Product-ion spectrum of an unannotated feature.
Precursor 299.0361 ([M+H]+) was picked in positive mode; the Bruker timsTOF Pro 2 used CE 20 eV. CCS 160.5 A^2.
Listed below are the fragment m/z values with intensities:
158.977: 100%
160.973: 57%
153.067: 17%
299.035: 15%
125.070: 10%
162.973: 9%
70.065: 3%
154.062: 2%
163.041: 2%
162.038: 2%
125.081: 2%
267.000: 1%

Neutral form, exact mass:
298.0276
Precursor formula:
C13H13Cl2N2O2+
Assign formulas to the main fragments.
158.977 C7H5Cl2+; 153.067 C7H9N2O2+; 125.070 C6H9N2O+; 70.065 C4H8N+
Annotation, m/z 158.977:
C7H5Cl2+
What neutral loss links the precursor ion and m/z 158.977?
C6H8N2O2
What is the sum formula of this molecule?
C13H12Cl2N2O2
RDB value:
8
Which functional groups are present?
imide, urea, benzene ring, aryl chloride
Structure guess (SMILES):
O=C1CN(C2CC2)C(=O)N1Cc1ccc(Cl)cc1Cl
